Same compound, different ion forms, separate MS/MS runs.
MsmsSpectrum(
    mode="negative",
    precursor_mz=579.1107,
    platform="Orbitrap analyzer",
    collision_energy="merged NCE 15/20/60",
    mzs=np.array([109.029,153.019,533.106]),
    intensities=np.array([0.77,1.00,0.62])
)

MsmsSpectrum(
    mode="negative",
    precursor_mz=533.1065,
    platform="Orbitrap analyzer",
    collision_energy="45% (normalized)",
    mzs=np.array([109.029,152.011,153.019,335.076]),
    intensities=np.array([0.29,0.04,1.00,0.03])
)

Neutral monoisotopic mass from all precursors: 534.1125 from 579.1107 as [M+HCOO]-, 534.1138 from 533.1065 as [M-H]-.
Candidate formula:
C22H27ClO13
Give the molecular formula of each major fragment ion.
from the [M-H]- precursor, 153.019 C7H5O4-, 152.011 C7H4O4-, 109.029 C6H5O2-
Is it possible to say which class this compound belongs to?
Carbohydrates and carbohydrate conjugates
Structure, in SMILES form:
O=C(OC1C2CC3OCC(O)(C1Cl)C2C(OC1OC(CO)C(O)C(O)C1O)O3)c1ccc(O)c(O)c1
